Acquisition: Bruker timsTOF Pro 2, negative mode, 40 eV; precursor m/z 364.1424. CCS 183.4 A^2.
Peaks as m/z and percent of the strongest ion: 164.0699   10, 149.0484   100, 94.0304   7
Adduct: [M-H]-
Neutral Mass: 365.1488
Candidate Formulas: C19H19N5O3 (+2.4 ppm), C10H24N9O2PS (-4.0 ppm), C15H23F3N3O2P (+4.6 ppm); 71 CHNOPSFCl formulas within 10 ppm
Formula: C19H19N5O3
Fragments: 164.0699 C9H10NO2-; 149.0484 C6H5N4O-; 94.0304 C5H4NO-
Groups: amide; methoxy; benzene ring
Smiles: N1(C(=O)C(C)n2nnc(-c3ccccc3)n2)CCOc2ccc(OC)cc21
Name: 1-(6-methoxy-3,4-dihydro-2H-1,4-benzoxazin-4-yl)-2-(5-phenyl-2H-1,2,3,4-tetrazol-2-yl)propan-1-one
